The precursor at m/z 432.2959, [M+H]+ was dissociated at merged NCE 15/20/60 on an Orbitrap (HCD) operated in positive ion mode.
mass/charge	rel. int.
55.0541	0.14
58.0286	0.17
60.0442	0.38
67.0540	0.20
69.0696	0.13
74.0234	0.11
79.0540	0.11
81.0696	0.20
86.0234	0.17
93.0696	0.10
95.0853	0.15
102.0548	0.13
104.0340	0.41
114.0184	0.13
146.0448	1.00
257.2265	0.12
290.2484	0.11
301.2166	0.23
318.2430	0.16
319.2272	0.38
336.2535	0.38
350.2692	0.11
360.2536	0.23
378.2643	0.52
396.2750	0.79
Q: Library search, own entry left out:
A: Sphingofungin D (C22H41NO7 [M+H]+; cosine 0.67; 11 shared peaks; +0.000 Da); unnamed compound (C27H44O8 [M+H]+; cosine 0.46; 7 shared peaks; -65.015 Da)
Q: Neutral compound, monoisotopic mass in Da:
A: 431.2883
Q: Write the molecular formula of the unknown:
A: C22H41NO7
Q: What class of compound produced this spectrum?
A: Lipids and lipid-like molecules > Fatty Acyls > Fatty acids and conjugates
Q: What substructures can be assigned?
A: carboxylic acid; ester; alcohol; primary amine
Q: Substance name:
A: Fumifungin
Q: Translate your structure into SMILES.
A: CCCCCCC(O)CCCCCCC=CC(O)C(OC(C)=O)C(O)C(N)C(=O)O
Q: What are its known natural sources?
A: Aspergillus fumigatus
